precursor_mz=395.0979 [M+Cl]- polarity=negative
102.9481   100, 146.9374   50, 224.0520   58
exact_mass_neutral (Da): 360.1285
Neutral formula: C19H18F2N2O3
Parent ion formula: C19H18ClF2N2O3-
What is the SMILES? COc1ccc(N2CC(C(=O)NCc3cc(F)cc(F)c3)CC2=O)cc1
Instrument: Orbitrap ID-X
CE: NCE 60%
